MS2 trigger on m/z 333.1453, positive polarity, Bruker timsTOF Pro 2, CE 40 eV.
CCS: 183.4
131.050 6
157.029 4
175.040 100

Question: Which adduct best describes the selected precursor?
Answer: [M+H]+
Question: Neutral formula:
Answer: C17H20N2O5
Question: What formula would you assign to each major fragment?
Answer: 175.040 C10H7O3+, 157.029 C10H5O2+, 131.050 C9H7O+
Question: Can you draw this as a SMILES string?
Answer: CC(=O)NCC1CN(Cc2ccc3oc(C(=O)O)cc3c2)CCO1
